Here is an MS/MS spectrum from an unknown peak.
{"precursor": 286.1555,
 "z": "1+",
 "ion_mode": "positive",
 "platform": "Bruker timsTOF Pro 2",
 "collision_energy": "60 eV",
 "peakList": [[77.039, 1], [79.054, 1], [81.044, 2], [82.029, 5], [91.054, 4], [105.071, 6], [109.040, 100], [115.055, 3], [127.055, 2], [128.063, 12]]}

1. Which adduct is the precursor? [M+H]+
2. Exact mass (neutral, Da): 285.1477
3. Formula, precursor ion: C16H20N3O2+
4. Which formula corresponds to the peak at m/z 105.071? C8H9+
5. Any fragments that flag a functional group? 91.054 = benzyl/tropylium
6. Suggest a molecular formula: C16H19N3O2
7. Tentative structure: Cn1cc(C(=O)NCC2CCOC2c2ccccc2)cn1
